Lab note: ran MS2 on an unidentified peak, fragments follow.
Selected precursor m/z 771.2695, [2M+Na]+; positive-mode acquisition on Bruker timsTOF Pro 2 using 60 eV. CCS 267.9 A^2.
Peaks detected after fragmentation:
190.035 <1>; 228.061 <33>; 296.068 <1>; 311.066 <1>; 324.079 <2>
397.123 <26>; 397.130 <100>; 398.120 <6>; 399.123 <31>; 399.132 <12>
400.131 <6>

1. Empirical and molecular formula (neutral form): C20H23ClN2O3
2. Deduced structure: CCN(Cc1ccccc1Cl)C(=O)c1ccccc1OCC(=O)N(C)C
